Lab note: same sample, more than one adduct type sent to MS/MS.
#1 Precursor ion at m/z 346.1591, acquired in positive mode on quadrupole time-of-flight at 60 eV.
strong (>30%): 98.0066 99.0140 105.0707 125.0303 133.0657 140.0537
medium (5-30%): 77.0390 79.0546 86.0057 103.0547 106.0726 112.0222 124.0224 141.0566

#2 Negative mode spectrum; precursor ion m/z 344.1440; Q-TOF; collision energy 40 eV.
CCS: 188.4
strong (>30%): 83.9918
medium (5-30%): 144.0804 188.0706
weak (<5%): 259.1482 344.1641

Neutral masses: 345.1518 from 346.1591 as [M+H]+, 345.1513 from 344.1440 as [M-H]-.
Formula	C18H23N3O2S
Fragments	from the [M+H]+ precursor, 140.0537 C7H10NS+; 133.0657 C9H9O+; 125.0303 C6H7NS+; 112.0222 C5H6NS+; 105.0707 C8H9+
Smiles	CCC(C)(NC(=O)CNC(=O)c1cc(C)cc(C)c1)c1nccs1
